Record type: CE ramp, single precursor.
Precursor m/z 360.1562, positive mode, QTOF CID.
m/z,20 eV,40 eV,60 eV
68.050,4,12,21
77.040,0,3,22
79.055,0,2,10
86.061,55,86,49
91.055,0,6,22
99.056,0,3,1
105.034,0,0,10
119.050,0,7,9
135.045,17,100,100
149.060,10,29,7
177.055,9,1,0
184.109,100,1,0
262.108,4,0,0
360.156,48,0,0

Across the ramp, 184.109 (C8H14N3O2+) is the base peak at the low end and 135.045 (C8H7O2+) at the high end.
Question: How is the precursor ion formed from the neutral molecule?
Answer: [M+H]+
Question: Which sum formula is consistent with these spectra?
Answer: C18H21N3O5
Question: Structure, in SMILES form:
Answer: CCc1noc(C2CC(O)CN2C(=O)CCc2cccc3c2OCO3)n1
